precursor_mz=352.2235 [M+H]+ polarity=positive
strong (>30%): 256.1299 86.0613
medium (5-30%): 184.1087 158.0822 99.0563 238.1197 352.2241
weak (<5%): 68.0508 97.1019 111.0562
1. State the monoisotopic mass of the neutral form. 351.2158
2. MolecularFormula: C18H29N3O4
3. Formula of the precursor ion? C18H30N3O4+
4. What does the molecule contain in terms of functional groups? amide; alcohol; pyrrolidine
5. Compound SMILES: CCc1nnc(C2CC(O)CN2C(=O)C(C)OC2CCCCCC2)o1
6. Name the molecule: 2-(cycloheptyloxy)-1-[(2R,4R)-2-(5-ethyl-1,3,4-oxadiazol-2-yl)-4-hydroxypyrrolidin-1-yl]propan-1-one
7. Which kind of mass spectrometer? Bruker timsTOF Pro 2
8. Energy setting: stepped 20/40/60 eV
9. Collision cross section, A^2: 186.5
